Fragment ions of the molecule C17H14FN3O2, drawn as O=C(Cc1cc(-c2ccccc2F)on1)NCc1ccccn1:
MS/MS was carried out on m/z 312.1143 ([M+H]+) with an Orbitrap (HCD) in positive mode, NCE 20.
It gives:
109.076:100[C6H9N2+] 110.060:2 204.046:29[C11H7FNO2+] 294.104:8[C17H13FN3O+] 312.114:73[C17H15FN3O2+]
